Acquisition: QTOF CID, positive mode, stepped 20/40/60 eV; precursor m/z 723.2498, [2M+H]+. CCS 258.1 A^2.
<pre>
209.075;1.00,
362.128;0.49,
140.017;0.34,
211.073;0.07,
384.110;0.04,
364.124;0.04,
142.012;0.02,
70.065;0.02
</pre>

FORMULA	C16H19N5O3S
FRAGMENTS	209.075 C10H13N2OS+; 140.017 C6H6NOS+
NAME	5-{1-[(4-carbamoylthiophen-2-yl)methyl]pyrrolidin-2-yl}-N-cyclopropyl-1,2,4-oxadiazole-3-carboxamide
SMILES	O=C(NC1CC1)c1noc(C2CCCN2Cc2cc(C(N)=O)cs2)n1
